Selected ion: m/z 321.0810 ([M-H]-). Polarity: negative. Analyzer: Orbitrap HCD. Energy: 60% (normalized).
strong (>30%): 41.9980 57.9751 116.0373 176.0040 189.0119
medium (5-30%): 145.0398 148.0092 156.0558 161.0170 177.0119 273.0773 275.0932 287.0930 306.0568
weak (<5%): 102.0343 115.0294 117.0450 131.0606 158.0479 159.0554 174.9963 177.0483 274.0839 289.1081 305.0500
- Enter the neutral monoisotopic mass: 322.0888
- Give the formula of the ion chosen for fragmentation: C17H13N4OS-
- Annotate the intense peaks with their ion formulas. 306.0568 C16H10N4OS-; 189.0119 C9H5N2OS-; 176.0040 C8H4N2OS-; 161.0170 C8H5N2S-; 148.0092 C7H4N2S-; 145.0398 C8H5N2O-; 116.0373 C7H4N2-; 41.9980 CNO-
- Looking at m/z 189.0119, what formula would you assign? C9H5N2OS-
- Identify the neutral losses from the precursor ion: CH3 (a methyl radical) to 306.0568
- Are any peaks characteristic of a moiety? 41.9980 = cyanate
- What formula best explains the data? C17H14N4OS
- Total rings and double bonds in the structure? 13
- Substructure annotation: thioether; benzene ring; imidazole; pyrimidine
- What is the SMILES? Cn1c(CSc2nc(=O)c3ccccc3[nH]2)nc2ccccc21
